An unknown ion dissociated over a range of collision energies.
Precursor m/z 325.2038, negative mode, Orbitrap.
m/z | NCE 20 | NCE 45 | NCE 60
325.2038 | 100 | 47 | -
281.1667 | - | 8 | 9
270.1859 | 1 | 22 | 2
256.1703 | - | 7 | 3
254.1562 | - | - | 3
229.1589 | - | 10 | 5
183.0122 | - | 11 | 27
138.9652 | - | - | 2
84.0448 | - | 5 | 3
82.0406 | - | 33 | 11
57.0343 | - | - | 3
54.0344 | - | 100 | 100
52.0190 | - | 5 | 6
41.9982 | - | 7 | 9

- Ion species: [M-H]-
- Fragment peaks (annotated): 82.0406 C3H4N3-
- What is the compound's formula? C19H26N4O
- Identify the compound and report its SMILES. Cn1nncc1CNC(=O)c1ccc2c(c1)C(C)(C)CCC2(C)C
